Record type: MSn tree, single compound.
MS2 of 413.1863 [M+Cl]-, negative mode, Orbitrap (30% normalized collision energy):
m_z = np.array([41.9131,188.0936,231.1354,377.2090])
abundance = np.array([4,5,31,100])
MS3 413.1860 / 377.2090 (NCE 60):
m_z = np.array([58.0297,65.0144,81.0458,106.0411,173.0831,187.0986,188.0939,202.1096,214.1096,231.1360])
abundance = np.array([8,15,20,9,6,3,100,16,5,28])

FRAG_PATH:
C21H26ClN6O-, minus ClH gives C21H25N6O-
Predicted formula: C21H26N6O. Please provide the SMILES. Cc1nc(NCCNC(=O)CCCc2ccccc2)cc(-n2ccnc2C)n1.
